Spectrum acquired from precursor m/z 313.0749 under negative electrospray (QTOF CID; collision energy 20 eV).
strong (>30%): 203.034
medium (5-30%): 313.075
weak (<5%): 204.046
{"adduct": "[M-H]-", "formula": "C15H11FN4O3", "smiles": "O=[N+]([O-])c1cccc(-c2noc(CNc3cccc(F)c3)n2)c1", "name": "3-fluoro-N-{[3-(3-nitrophenyl)-1,2,4-oxadiazol-5-yl]methyl}aniline"}
